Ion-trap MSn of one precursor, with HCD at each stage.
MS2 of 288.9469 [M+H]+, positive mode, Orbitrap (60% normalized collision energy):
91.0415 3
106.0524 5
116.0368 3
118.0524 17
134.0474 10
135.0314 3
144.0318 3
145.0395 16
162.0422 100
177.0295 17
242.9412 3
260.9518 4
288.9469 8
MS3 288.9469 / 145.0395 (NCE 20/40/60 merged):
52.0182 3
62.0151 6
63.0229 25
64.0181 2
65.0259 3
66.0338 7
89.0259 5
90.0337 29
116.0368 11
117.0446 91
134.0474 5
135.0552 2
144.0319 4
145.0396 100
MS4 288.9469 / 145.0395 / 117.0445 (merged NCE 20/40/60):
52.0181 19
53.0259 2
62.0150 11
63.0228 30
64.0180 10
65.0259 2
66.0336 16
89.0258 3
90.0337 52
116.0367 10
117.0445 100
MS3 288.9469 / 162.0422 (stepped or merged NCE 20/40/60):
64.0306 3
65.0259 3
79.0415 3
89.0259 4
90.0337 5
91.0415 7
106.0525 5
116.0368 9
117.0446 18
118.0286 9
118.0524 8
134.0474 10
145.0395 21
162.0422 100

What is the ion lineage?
C8H6IN2O2+, minus HIO gives C8H5N2O+, minus CO gives C7H5N2+
C8H6IN2O2+, minus I gives C8H6N2O2+
Formula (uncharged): C8H5IN2O2. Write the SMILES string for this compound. OC(=O)c1cnc2c(I)c[nH]c2c1.
